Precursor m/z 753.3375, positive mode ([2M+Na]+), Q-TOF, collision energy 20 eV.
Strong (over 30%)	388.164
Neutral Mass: 365.1739
Formula: C21H23N3O3
